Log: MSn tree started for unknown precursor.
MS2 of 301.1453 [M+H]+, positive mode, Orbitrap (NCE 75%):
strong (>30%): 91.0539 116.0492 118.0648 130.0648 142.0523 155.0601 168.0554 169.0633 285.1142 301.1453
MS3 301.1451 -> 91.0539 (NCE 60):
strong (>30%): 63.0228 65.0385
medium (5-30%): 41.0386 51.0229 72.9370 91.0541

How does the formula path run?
C19H17N4+ -(C12H10N4)-> C7H7+
1. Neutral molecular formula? C19H16N4
2. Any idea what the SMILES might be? Cc1ccc(-n2c(C)nc3ncnc(-c4ccccc4)c32)cc1
